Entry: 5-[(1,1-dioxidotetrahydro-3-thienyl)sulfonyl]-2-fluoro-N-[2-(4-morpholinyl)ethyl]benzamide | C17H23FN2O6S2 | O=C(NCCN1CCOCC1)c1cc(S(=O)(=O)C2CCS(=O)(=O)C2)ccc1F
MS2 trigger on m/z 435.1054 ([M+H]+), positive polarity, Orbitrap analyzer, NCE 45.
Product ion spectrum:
[88.0756, 188] [C4H10NO+]
[114.0914, 65] [C6H12NO+]
[119.0162, 50] [C4H7O2S+]
[165.0586, 191]
[167.9915, 28] [C7H3FNOS+]
[197.0484, 55]
[212.0178, 42] [C9H7FNO2S+]
[230.0281, 999] [C9H9FNO3S+]
[304.0110, 21] [C11H11FNO4S2+]
[323.0056, 27]
[348.0370, 638] [C13H15FNO5S2+]
